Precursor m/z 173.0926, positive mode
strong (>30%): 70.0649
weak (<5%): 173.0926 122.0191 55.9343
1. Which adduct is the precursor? [M+H]+
2. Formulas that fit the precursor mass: C7H12N2O3 (+3.1 ppm)
3. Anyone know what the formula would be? C7H12N2O3
4. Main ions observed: 70.0649 C4H8N+
5. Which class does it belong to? Organic acids and derivatives > Carboxylic acids and derivatives > Amino acids, peptides, and analogues
6. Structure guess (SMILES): O=C(O)CNC(=O)C1CCCN1
7. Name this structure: H-pro-gly-oh
8. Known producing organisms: Homo sapiens
9. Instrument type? Orbitrap ID-X
10. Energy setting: NCE 30
